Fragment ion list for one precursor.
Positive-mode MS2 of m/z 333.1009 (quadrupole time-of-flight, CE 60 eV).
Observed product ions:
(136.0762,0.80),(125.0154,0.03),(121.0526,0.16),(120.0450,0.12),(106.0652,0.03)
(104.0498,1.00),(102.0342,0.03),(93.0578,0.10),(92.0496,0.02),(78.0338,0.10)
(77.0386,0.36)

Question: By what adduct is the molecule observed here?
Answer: [M+H]+
Question: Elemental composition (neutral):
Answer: C17H17ClN2O3
Question: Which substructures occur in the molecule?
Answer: amide; methoxy; benzene ring; pyridine; aryl chloride
Question: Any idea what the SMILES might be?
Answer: COc1cc(CCNC(=O)C2COc3ccc(Cl)cc32)ccn1
